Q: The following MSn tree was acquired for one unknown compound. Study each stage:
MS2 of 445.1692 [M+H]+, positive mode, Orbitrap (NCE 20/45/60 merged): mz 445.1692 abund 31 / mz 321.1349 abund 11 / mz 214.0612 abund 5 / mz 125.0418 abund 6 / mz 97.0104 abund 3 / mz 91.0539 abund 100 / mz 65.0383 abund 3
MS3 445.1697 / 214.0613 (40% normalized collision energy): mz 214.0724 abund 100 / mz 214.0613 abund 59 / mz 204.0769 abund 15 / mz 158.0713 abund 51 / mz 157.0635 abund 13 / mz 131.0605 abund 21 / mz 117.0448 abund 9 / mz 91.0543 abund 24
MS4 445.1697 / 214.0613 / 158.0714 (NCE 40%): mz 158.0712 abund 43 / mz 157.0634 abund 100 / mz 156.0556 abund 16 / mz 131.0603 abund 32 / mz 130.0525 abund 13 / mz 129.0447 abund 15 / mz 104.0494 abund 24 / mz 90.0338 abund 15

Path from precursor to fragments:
C25H25N4O2S+, minus C14H17NS gives C11H8N3O2+, minus C2O2 gives C9H8N3+
- MolecularFormula: C25H24N4O2S
- Give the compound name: 2-benzyl-1-oxo-N-[1-(2-thienyl)propyl]-1,2,3,4-tetrahydropyrazino[1,2-a]benzimidazole-8-carboxamide
- Predicted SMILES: CCC(NC(=O)c1ccc2c(c1)nc1n2CCN(Cc2ccccc2)C1=O)c1cccs1
